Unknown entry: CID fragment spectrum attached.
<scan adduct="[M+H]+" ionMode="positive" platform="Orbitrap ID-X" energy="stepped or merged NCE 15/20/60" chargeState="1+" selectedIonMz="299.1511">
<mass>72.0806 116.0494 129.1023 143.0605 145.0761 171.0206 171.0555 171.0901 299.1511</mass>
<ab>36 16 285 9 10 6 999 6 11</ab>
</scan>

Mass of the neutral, [M+H]+ basis: 299.1511 - 1.0073 = 298.1438 Da
Exam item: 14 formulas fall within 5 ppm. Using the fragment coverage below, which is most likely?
C13H19FN4O3 -1.0 ppm, 26%
C8H20ClFN8O +1.9 ppm, 97%
C16H18N4O2 +2.8 ppm, 99%
Fragment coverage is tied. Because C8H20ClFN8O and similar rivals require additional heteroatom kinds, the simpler C16H18N4O2 is chosen (+2.8 ppm; RDBE 10).
Going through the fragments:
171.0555 C10H7N2O+, loss of C6H12N2O
129.1023 C6H13N2O+, loss of C10H6N2O
72.0806 C4H10N+, loss of C12H9N3O2
Verdict: O=C(NCC(=O)N1CCCC1)Nc1ccc2cnccc2c1 (formula C16H18N4O2).
How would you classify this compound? Organic acids and derivatives > Carboxylic acids and derivatives > Amino acids, peptides, and analogues
